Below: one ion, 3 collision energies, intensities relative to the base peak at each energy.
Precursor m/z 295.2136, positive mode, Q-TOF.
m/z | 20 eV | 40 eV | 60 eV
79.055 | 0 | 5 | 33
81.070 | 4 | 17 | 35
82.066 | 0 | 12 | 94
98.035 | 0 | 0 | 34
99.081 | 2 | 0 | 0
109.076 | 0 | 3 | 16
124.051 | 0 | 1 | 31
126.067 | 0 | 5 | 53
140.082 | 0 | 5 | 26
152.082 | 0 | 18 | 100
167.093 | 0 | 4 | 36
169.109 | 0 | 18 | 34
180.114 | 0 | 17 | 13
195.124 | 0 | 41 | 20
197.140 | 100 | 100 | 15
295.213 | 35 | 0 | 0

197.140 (C9H17N4O+) dominates at low energy and 152.082 (C7H10N3O+) at high energy.
1. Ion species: [M+H]+
2. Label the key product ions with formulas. 197.140 C9H17N4O+, 195.124 C9H15N4O+, 180.114 C9H14N3O+, 169.109 C7H13N4O+, 167.093 C7H11N4O+, 152.082 C7H10N3O+, 140.082 C6H10N3O+, 126.067 C5H8N3O+
3. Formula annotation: C15H26N4O2
4. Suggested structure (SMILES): CCn1c(C2CCN(C(=O)CCC(C)C)CC2)n[nH]c1=O
